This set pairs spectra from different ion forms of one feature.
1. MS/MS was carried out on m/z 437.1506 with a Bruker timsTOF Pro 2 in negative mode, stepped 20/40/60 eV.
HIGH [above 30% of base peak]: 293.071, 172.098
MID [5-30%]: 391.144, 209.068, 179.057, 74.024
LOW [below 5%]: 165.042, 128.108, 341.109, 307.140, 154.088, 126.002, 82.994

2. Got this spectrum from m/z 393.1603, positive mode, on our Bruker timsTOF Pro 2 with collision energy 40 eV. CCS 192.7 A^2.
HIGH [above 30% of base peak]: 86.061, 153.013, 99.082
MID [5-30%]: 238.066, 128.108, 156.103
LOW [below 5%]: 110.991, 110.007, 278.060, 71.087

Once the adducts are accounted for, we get 392.1524 from 437.1506 as [M+HCOO]-, 392.1530 from 393.1603 as [M+H]+.
FORMULA: C18H24N4O4S
FRAGMENTS: from the [M+H]+ precursor, 156.103 C8H14NO2+; 153.013 C6H5N2OS+; 128.108 C7H14NO+; 99.082 C6H11O+; 86.061 C4H8NO+
SMILES: CC(C)(C)CC(=O)NCC(=O)N1CCOCC1c1nnc(-c2cccs2)o1
